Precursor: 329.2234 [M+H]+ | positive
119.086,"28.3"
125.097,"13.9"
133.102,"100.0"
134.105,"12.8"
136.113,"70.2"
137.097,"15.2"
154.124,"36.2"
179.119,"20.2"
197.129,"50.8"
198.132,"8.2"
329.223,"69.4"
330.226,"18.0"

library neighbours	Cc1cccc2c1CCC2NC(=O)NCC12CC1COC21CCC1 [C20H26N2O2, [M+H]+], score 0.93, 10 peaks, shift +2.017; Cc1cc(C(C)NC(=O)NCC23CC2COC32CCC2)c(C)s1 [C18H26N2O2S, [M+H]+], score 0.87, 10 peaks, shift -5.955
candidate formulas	C20H28N2O2 (+3.2 ppm), C14H30F2N2O4 (-3.8 ppm), C17H29F5 (-8.6 ppm); 19 CHNOPSFCl formulas within 10 ppm
formula	C20H28N2O2
smiles	Cc1cccc(C(C)NC(=O)NCC23CC2COC32CCC2)c1C
instrument	Bruker timsTOF Pro 2
collision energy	20 eV
ccs	180.7
